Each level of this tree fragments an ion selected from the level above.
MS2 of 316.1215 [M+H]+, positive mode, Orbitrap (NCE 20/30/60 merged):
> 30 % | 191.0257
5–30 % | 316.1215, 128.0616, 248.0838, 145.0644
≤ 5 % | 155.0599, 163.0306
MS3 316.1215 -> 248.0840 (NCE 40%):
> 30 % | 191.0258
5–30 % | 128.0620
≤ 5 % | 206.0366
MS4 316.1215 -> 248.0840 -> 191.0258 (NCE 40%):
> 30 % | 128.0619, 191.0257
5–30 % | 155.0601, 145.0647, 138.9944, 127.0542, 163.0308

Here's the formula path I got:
C17H19ClN3O+ -(C3H4N2)-> C14H15ClNO+ -(C3H7N)-> C11H8ClO+
Give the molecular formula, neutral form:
C17H18ClN3O
To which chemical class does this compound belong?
Benzenoids > Benzene and substituted derivatives > Halobenzenes
Annotation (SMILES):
Clc1cccc(-c2ccc(CNCCCn3ccnc3)o2)c1
Molecule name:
N-{[5-(3-chlorophenyl)-2-furyl]methyl}-N-[3-(1H-imidazol-1-yl)propyl]amine
